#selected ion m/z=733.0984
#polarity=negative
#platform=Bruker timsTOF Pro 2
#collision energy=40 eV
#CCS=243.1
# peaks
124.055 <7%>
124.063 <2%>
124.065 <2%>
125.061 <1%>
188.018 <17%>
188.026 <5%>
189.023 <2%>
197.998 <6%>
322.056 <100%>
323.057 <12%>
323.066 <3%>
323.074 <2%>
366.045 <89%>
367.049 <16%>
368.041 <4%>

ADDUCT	[2M-H]-
FORMULA	C16H14FNO6S
FRAGMENTS	366.045 C16H13FNO6S-, 124.055 C7H7FN-
SMILES	Cc1ccc(F)cc1NS(=O)(=O)c1cc2c(c(C(=O)O)c1)OCCO2
